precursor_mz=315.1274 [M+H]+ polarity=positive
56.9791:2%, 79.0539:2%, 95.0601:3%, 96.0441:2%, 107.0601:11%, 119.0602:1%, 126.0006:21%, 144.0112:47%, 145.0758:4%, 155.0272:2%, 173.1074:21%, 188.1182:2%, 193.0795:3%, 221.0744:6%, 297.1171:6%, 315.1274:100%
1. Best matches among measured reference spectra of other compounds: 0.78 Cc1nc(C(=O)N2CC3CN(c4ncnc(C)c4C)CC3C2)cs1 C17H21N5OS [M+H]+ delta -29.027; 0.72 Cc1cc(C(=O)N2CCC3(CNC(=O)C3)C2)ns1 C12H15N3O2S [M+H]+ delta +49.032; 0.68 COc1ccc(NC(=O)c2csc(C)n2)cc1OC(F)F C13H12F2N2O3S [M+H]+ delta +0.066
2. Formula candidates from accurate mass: C16H18N4OS (0.0 ppm), C16H24ClO2P (-0.4 ppm), C15H20ClFN2O2 (+1.2 ppm), C14H20FN2O3P (+1.8 ppm); 23 CHNOPSFCl formulas within 5 ppm
3. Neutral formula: C16H18N4OS
4. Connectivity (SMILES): Cc1nc(C(=O)N2CCC3CN(c4ccccn4)CC32)cs1
5. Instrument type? Orbitrap ID-X
6. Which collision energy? merged NCE 20/45/60
